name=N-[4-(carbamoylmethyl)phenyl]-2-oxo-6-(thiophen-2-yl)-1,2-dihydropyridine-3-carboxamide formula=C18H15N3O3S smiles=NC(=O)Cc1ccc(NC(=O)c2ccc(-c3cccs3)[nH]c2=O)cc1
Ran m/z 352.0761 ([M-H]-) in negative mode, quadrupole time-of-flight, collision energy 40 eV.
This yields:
{92.0149, 2}
{142.0292, 6}
{147.0145, 5}
{149.0715, 7}
{175.0097, 12}
{176.0181, 100}
{190.0213, 3}
{308.0616, 10}
{309.0707, 14}
{352.0783, 21}
CCS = 190.2
